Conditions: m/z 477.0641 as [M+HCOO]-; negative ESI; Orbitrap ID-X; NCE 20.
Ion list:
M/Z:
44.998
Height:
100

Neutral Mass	432.0659
Formula	C19H17ClN4O4S
Rdbe	13
Groups	methoxy; sulfonamide; benzene ring; pyridine; aryl chloride
Smiles	COc1ccc(Cl)cc1S(=O)(=O)N1CC(n2nc(-c3ccncc3)ccc2=O)C1
